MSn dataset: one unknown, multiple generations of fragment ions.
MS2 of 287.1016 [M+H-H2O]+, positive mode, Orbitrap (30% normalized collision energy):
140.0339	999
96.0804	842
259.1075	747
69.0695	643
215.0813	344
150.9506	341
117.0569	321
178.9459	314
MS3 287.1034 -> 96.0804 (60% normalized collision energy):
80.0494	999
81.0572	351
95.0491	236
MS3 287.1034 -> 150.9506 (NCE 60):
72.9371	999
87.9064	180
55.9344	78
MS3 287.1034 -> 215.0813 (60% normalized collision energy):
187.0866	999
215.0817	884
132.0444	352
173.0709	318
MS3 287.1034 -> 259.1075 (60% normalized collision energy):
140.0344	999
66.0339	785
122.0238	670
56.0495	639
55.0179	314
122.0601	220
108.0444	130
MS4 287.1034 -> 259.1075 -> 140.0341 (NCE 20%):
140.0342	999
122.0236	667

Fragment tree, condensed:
C15H15N2O4+ -(C9H5NO4)-> C6H10N+
C15H15N2O4+ -(C3H4O2)-> C12H11N2O2+
C15H15N2O4+ -(CO)-> C14H15N2O3+ -(C8H9N)-> C6H6NO3+
Give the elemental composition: C15H16N2O5. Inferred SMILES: CCOc1ccc(NC(=O)CCc2ocnc2C(=O)O)cc1.
